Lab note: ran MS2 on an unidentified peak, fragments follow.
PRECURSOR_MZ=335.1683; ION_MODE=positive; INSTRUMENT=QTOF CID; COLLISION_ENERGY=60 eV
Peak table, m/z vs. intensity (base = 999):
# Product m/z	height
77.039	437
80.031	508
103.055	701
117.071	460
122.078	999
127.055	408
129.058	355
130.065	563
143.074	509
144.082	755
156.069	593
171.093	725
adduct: [M+H]+
formula: C17H20F2N4O
groups: urea, benzene ring, pyrrolidine, pyrazole
smiles: CC(NC(=O)N1CCCC1C(F)F)c1cccc(-n2cccn2)c1
name: (2S)-2-(difluoromethyl)-N-{1-[3-(1H-pyrazol-1-yl)phenyl]ethyl}pyrrolidine-1-carboxamide
